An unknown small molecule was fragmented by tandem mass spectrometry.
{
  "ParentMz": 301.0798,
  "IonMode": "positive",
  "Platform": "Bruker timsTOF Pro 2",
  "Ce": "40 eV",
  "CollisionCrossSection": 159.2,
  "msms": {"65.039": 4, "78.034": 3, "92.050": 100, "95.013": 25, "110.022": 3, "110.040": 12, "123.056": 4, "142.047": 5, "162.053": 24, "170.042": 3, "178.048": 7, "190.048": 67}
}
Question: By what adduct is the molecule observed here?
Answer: [M+H]+
Question: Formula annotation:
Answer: C13H11F3N2O3
Question: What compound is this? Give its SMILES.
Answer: O=C(NCc1cccnc1OCC(F)(F)F)c1ccoc1
